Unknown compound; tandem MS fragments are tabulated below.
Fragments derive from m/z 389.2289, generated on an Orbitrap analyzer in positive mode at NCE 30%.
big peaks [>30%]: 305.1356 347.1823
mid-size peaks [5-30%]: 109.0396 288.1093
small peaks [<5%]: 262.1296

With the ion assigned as [M+H]+, the free molecule has mass 389.2289 - 1.0073 = 388.2216.
Formula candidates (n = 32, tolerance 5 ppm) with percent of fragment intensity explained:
C14H29ClN10O +0.5 ppm, 100%
C19H36N2O2S2 -0.5 ppm, 100%
C13H29N10O2P +0.9 ppm, 99%
C19H28N6O3 -1.7 ppm, 100%
C18H32N2O7 +1.7 ppm, 95%
Fragment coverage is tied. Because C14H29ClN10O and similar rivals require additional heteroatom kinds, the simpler C19H28N6O3 is chosen (-1.7 ppm; RDBE 9).
Going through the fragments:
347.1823 C16H23N6O3+, loss of propene (C3H6)
305.1356 C13H17N6O3+, loss of C6H12
288.1093 C13H14N5O3+, loss of C6H15N
109.0396 C5H5N2O+, loss of C14H24N4O2
Possible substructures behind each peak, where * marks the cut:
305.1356 *n1c(N2CCN(C(=O)c3ccnn3C)CC2)cc(=O)n(*)c1=O
109.0396 *C(=O)c1ccnn1C
Formula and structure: C19H28N6O3; CC(C)n1c(N2CCN(C(=O)c3ccnn3C)CC2)cc(=O)n(C(C)C)c1=O
